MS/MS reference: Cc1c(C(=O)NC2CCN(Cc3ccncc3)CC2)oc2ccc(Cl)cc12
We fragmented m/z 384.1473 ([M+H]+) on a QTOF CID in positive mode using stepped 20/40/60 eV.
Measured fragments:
384.149 100 C21H23ClN3O2+
175.124 48 C11H15N2+
193.007 31 C10H6ClO2+
92.050 9 C6H6N+
80.050 9 C5H6N+
262.064 8
137.016 3 C8H6Cl+
121.076 3 C7H9N2+
Collision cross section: 212.0
